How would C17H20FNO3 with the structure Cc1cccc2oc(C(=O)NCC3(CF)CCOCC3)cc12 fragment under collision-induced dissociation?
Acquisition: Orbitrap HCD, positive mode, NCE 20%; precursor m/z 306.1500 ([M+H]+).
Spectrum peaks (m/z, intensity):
# abundant, above 30% of base peak
159.0440 286.1443 306.1504
# less abundant, 5-30%
111.0803 176.0707 188.0708
# low abundance, below 5%
93.0698 256.1333
